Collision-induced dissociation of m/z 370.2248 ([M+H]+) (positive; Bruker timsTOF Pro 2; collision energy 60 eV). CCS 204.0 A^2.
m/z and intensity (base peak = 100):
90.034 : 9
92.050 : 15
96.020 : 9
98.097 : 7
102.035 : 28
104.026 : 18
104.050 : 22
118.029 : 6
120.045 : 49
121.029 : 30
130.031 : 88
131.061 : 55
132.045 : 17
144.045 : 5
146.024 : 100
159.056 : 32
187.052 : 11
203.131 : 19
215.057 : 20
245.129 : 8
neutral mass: 369.2165
precursor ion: C20H28N5O2+
fragments: 215.057 C10H7N4O2+; 159.056 C9H7N2O+; 146.024 C8H4NO2+; 131.061 C8H7N2+; 130.031 C8H4NO+; 120.045 C7H6NO+; 104.050 C7H6N+; 102.035 C7H4N+
formula: C20H27N5O2
rdbe: 10
groups: amide; benzene ring; piperidine
smiles: CC1CCCCN1C(=O)c1ccc(NC(=O)c2cn(C(C)(C)C)nn2)cc1
name: 1-tert-butyl-N-[4-(2-methylpiperidine-1-carbonyl)phenyl]-1H-1,2,3-triazole-4-carboxamide
